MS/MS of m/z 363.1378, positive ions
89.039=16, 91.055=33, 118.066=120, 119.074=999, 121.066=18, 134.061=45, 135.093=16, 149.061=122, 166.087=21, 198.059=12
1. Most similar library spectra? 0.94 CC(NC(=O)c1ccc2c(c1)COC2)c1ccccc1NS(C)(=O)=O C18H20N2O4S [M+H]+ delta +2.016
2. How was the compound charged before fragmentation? [M+H]+
3. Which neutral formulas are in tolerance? C18H22N2O4S (+1.4 ppm), C15H20F6O3 (-3.1 ppm), C19H23FN2S2 (+5.1 ppm), C18H22F4OS (-6.1 ppm); 103 CHNOPSFCl formulas within 10 ppm
4. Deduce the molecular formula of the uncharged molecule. C18H22N2O4S
5. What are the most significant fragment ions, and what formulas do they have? 149.061 C9H9O2+; 134.061 C8H8NO+; 119.074 C8H9N+; 118.066 C8H8N+; 91.055 C7H7+
6. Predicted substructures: amide, methoxy, aniline nitrogen, sulfonamide, benzene ring
7. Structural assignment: COCc1cccc(C(=O)NC(C)c2ccccc2NS(C)(=O)=O)c1
8. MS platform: Bruker timsTOF Pro 2
9. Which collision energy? 40 eV
10. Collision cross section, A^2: 187.8
